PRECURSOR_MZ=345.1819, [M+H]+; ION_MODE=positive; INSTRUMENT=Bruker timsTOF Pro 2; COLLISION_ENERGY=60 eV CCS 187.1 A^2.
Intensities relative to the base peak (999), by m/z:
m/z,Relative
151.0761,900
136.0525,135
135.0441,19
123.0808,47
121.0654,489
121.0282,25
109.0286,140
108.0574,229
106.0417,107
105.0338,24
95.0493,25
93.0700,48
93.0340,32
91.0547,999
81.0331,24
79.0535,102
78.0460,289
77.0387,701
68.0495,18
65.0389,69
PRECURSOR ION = C19H25N2O4+
FORMULA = C19H24N2O4
RDBE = 9
GROUPS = amide; methoxy; tertiary amine; benzene ring; pyrrolidine; furan
SMILES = c1oc(C)cc1C(=O)NC1CCN(Cc2cc(OC)cc(OC)c2)C1
